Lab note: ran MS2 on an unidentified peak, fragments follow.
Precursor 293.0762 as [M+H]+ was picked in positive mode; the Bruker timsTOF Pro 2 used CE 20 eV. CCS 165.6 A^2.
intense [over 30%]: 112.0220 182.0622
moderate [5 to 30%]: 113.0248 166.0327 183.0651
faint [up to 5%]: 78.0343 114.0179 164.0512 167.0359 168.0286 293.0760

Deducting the [M+H]+ adduct from the precursor gives 293.0762 - 1.0073 = 292.0689 Da.
formula_candidates=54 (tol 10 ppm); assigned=C14H13FN2O2S; error=+2.6 ppm; rdbe=9
Major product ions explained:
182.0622 C9H9FNO2+, loss of C5H5NS
112.0220 C5H6NS+, loss of C9H8FNO2
Fragment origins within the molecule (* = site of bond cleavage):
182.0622 *CCC(=O)Nc1cc(F)ccc1O
112.0220 *Sc1ccccn1
Spectrum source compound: O=C(CCSc1ccccn1)Nc1cc(F)ccc1O, C14H13FN2O2S.
